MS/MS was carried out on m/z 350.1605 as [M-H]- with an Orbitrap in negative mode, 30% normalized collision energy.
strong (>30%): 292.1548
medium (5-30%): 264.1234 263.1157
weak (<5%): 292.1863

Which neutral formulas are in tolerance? C18H25NO6 (-1.2 ppm), C12H26N5O5P (+1.8 ppm), C13H25F4NO5 (+2.5 ppm), C9H24F3N7O2S (+3.8 ppm); 18 CHNOPSFCl formulas within 5 ppm
Which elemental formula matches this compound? C18H25NO6
Sum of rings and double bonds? 7
Functional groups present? carboxylic acid; amide; benzene ring
SMILES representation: CCOc1cc(C(=O)N(C)CC2CCCCO2)ccc1OCC(=O)O
